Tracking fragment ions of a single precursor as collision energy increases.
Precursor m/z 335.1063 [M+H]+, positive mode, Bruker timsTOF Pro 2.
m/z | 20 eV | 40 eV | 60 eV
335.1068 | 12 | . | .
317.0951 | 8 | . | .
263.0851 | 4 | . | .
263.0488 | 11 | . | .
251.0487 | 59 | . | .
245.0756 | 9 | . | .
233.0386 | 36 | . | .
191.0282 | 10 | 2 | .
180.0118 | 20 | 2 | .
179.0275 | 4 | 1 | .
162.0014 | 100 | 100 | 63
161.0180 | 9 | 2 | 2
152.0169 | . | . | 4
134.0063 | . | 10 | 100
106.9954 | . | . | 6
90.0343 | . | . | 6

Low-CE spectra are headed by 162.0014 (C8H4NOS+); high-CE spectra are headed by 134.0063 (C7H4NS+).
{"fragments": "263.0488 C12H11N2O3S+, 251.0487 C11H11N2O3S+, 233.0386 C11H9N2O2S+, 162.0014 C8H4NOS+, 134.0063 C7H4NS+", "formula": "C16H18N2O4S", "smiles": "O=C(O)CCN(C(=O)c1cccc2scnc12)C1CCOCC1"}
